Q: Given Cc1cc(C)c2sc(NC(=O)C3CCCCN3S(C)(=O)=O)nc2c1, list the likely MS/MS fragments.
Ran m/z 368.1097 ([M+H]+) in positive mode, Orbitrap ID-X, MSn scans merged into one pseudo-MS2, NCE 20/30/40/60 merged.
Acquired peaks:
STRONG (30-100%): 162.058 [C6H12NO2S+] / 84.081 [C5H10N+] / 179.064 [C9H11N2S+] / 368.110 [C16H22N3O3S2+]
MEDIUM (5-30%): 56.049 [C3H6N+] / 164.040 [C8H8N2S+]
WEAK (0-5%): 78.985 [CH3O2S+] / 55.042 [C3H5N+] / 83.073 [C5H9N+] / 55.054 [C4H7+] / 163.033 [C8H7N2S+] / 44.979 / 42.034 [C2H4N+] / 152.053 / 108.081 / 136.022
